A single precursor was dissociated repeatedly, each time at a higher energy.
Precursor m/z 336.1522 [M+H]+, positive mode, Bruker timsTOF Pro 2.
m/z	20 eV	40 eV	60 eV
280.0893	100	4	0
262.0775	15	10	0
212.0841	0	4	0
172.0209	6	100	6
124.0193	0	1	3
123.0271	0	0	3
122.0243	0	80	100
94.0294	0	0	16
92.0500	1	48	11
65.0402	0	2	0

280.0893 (C13H12F2N3O2+) rules the low-energy spectrum, and 122.0243 (C6H4NO2+) rules the high-energy one.
Molecular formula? C17H19F2N3O2. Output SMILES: CC(C)(C)N(Cc1ccccn1)C(=O)c1ccc(OC(F)F)nc1.
